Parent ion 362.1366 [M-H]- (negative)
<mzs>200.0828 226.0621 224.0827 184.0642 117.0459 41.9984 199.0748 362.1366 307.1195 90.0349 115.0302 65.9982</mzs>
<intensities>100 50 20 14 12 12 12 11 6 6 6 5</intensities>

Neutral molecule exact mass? 363.1444. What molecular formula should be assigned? C18H17N7O2. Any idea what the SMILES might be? Cc1cc(=O)[nH]c(-c2cccc(NC(=O)c3cn(CCCC#N)nn3)c2)n1. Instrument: Orbitrap ID-X, MSn scans merged into one pseudo-MS2. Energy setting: NCE 20/30/40/60 merged.
